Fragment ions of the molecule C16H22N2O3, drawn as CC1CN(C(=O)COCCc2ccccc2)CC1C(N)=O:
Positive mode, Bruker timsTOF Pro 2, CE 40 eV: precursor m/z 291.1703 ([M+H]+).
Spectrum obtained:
|Peak m/z|Intensity|Annotation|
|:-:|:-:|:-:|
|77.040|10|C6H5+|
|79.055|13|C6H7+|
|84.082|4|C5H10N+|
|103.055|14|C8H7+|
|105.071|100|C8H9+|
|112.077|2|C6H10NO+|
CCS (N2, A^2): 167.8
